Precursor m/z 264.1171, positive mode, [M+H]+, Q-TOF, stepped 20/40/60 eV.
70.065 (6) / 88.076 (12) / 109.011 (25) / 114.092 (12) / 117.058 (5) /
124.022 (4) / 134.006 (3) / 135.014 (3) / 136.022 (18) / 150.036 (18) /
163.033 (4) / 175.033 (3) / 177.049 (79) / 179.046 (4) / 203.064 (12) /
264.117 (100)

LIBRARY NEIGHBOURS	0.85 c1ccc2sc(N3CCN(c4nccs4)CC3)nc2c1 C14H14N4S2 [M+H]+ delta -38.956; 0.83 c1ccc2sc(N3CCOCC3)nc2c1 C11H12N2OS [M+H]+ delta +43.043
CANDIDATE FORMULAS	C7H16F3N3O4 (+2.0 ppm), C10H18FN3O2S (-2.1 ppm), C13H17N3OS (+2.2 ppm), C8H17F4N3S (+7.2 ppm), C5H16ClF2N7O (+9.6 ppm); 18 CHNOPSFCl formulas within 10 ppm
FORMULA	C13H17N3OS
FRAGMENTS	203.064 C11H11N2S+; 177.049 C9H9N2S+; 163.033 C8H7N2S+; 136.022 C7H6NS+; 134.006 C7H4NS+; 114.092 C6H12NO+; 88.076 C4H10NO+; 70.065 C4H8N+
SMILES	OCCN1CCN(c2nc3ccccc3s2)CC1
